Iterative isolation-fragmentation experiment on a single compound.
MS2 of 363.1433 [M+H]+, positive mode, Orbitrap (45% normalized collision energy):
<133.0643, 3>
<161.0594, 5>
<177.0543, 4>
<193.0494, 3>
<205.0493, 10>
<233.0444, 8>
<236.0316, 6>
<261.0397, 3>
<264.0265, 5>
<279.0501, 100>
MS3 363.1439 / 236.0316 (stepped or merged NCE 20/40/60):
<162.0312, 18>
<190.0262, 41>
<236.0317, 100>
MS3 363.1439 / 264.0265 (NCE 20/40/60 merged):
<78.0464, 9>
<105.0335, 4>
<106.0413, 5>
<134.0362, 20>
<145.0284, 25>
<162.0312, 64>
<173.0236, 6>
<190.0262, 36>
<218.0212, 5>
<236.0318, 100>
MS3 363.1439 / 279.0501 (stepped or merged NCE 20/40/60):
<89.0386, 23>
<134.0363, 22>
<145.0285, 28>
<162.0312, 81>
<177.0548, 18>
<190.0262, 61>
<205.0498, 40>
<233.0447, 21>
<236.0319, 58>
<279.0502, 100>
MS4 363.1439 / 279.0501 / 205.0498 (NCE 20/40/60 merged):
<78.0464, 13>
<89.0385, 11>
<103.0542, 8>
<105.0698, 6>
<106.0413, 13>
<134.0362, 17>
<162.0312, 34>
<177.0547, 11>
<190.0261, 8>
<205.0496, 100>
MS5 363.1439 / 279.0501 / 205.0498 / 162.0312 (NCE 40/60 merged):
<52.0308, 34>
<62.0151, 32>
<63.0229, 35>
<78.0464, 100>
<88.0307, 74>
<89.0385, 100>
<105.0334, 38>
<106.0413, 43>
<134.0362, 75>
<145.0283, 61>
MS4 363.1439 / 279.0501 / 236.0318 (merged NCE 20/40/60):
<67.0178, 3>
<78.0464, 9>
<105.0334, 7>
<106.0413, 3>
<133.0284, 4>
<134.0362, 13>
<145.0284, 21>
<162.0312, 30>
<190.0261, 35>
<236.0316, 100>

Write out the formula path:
C19H23O7+, minus C8H15O gives C11H8O6+
C19H23O7+, minus C7H15 gives C12H8O7+
C19H23O7+, minus C6H12 gives C13H11O7+, minus C2H2O3 gives C11H9O4+, minus C2H3O gives C9H6O3+
C19H23O7+, minus C6H12 gives C13H11O7+, minus C2H3O gives C11H8O6+
Elemental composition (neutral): C19H22O7. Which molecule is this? CU-CPT22. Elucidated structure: CCCCCCOC(=O)c1cc(=O)c(O)c2c(O)c(O)c(OC)cc2c1.
